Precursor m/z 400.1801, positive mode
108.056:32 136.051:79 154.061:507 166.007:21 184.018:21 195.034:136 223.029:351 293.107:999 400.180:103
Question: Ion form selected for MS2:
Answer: [M+H]+
Question: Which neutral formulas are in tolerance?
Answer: C20H25N5O2S (-0.2 ppm), C11H25F4N5O6 (-3.2 ppm), C25H22FN3O (-4.7 ppm); 43 CHNOPSFCl formulas within 5 ppm
Question: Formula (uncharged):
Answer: C20H25N5O2S
Question: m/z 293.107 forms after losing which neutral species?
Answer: C7H9N
Question: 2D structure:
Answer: CC(C)CCn1c(SCC(=O)N(C)c2ccccc2)nc2cn(C)nc2c1=O
Question: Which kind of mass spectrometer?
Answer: Orbitrap ID-X
Question: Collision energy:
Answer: merged NCE 15/20/60
